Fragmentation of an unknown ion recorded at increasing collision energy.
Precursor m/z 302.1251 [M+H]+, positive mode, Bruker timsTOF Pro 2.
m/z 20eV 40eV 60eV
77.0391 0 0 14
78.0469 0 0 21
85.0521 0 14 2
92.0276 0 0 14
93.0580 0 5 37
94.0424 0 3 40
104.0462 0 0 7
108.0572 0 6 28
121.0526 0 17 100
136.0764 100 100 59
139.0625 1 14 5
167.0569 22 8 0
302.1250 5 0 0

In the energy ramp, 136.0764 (C8H10NO+) starts as the base peak and 121.0526 (C5H5N4+) ends as it.
1. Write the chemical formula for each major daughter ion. 167.0569 C6H7N4O2+; 139.0625 C5H7N4O+; 136.0764 C8H10NO+; 121.0526 C5H5N4+; 93.0580 C6H7N+; 92.0276 C6H4O+; 85.0521 C2H5N4+; 78.0469 C6H6+
2. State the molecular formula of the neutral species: C14H15N5O3
3. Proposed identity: 1-(4-methoxyphenyl)-5-oxo-N-(4H-1,2,4-triazol-3-yl)pyrrolidine-3-carboxamide
4. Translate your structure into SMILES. COc1ccc(N2CC(C(=O)Nc3nnc[nH]3)CC2=O)cc1
